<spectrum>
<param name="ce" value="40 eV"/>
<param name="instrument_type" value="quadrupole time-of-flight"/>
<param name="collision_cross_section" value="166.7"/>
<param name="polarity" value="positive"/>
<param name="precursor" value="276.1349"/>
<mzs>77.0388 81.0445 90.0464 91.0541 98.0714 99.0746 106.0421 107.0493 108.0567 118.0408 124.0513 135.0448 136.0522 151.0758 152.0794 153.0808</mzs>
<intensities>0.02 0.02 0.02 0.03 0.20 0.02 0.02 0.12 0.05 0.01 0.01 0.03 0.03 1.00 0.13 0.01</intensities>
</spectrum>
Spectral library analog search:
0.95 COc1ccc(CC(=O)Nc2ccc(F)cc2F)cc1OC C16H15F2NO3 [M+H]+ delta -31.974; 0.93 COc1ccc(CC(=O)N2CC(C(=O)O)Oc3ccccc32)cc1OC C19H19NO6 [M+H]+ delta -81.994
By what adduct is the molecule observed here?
[M+H]+
Formula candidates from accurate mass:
C14H17N3O3 (+2.3 ppm), C8H19F2N3O5 (-6.0 ppm), C12H14FN7 (-6.7 ppm); 17 CHNOPSFCl formulas within 10 ppm
What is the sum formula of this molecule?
C14H17N3O3
Report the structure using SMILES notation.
COc1ccc(CC(=O)Nc2ccn(C)n2)cc1OC
